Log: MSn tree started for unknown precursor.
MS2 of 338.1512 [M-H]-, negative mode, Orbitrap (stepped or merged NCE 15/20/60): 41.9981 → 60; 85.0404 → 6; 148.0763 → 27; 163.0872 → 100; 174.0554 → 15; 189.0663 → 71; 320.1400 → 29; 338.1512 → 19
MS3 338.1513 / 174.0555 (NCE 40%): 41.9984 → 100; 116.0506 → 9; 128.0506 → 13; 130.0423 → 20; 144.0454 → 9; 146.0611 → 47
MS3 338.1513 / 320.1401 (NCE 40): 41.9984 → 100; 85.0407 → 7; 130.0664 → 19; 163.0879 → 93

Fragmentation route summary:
C19H20N3O3-, minus C9H12N2O gives C10H8NO2-
C19H20N3O3-, minus H2O gives C19H18N3O2-
formula	C19H21N3O3
smiles	O=C(NCCNC(=O)c1ccccc1)NC1c2ccccc2CC1O
